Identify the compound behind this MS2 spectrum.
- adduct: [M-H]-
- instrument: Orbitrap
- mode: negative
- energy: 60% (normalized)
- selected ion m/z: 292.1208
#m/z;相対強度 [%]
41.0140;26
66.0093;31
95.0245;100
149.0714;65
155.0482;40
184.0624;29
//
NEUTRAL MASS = 293.1277
PRECURSOR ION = C16H14N5O-
FRAGMENTS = 184.0624 C9H6N5-; 149.0714 C8H9N2O-; 95.0245 C4H3N2O-; 66.0093 C2N3-; 41.0140 CHN2-
FORMULA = C16H15N5O
RDBE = 12
SMILES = c1cccc(-c2n[nH]nc2-c2noc(C3CC4(CC4)C3)n2)c1
